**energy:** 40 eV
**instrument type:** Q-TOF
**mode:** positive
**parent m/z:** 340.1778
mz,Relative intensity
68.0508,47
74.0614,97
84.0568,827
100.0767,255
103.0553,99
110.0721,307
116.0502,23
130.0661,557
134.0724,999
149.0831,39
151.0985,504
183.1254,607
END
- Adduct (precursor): [M+H]+
- Exact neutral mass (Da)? 339.1695
- Main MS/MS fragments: 183.1254 C8H15N4O+, 134.0724 C7H8N3+, 84.0568 C3H6N3+
- How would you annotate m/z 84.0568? C3H6N3+
- Molecular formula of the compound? C18H21N5O2
- Assigned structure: O=C(CCc1ccc(C#N)cc1)N1CC(OC)CC1c1nc(C)n[nH]1
